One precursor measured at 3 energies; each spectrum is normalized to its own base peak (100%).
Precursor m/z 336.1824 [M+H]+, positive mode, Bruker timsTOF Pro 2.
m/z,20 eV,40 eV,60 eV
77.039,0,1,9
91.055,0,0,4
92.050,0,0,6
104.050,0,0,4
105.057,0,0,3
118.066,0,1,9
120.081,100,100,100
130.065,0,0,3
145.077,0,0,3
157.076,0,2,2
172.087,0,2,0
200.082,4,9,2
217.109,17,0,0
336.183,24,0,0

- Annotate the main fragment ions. 217.109 C11H13N4O+, 120.081 C8H10N+
- From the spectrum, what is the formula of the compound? C19H21N5O
- Inferred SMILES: Cc1cnccc1CCNC(=O)Nc1cnn(-c2ccccc2)c1C
- What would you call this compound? 3-(5-methyl-1-phenyl-1H-pyrazol-4-yl)-1-[2-(3-methylpyridin-4-yl)ethyl]urea
